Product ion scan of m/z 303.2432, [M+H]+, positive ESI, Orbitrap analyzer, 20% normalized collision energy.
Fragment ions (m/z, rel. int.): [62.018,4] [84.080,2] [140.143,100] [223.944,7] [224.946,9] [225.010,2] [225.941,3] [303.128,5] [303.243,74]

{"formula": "C19H30N2O", "smiles": "Cc1cc(C)c(NC(=O)C2CCCN2CCC(C)C)c(C)c1", "name": "1-isopentyl-N-mesityl-2-pyrrolidinecarboxamide"}
